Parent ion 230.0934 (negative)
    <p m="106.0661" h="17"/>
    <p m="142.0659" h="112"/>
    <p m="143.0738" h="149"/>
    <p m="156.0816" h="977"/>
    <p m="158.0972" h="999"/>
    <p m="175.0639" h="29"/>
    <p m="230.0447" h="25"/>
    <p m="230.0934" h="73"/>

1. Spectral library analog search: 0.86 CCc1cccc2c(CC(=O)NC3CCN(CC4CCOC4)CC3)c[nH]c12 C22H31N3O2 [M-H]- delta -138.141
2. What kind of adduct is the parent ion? [M-H]-
3. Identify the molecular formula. C12H13N3O2
4. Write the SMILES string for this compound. Cc1ccc(-n2nnc(CC(=O)O)c2C)cc1
5. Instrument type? Orbitrap ID-X, MSn scans merged into one pseudo-MS2
6. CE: stepped or merged NCE 15/20/40/60
